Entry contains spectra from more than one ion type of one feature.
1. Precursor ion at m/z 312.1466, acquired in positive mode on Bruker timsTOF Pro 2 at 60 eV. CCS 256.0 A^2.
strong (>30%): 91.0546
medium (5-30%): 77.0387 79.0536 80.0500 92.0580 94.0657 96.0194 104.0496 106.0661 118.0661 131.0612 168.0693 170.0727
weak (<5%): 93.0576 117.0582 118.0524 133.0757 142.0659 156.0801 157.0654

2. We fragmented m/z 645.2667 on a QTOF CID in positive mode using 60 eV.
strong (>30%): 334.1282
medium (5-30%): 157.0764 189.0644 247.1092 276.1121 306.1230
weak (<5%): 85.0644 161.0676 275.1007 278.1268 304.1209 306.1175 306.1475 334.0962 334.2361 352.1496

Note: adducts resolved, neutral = 311.1393 from 312.1466 as [M+H]+; 311.1387 from 645.2667 as [2M+Na]+.
FORMULA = C16H17N5O2
FRAGMENTS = from the [M+H]+ precursor, 133.0757 C8H9N2+, 131.0612 C8H7N2+, 91.0546 C7H7+, 79.0536 C6H7+, 77.0387 C6H5+
SMILES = c1(-c2nc(-c3ccc(C)cc3)no2)cn(CC2(C)COC2)nn1
